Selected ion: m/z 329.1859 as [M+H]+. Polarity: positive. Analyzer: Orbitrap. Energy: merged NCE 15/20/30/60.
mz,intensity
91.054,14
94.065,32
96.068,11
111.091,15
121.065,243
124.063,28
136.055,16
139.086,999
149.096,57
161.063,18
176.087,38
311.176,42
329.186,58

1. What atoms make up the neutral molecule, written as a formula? C19H24N2O3
2. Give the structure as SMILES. CCC(CC(=O)Nc1c(C)ccn(C)c1=O)c1ccc(OC)cc1
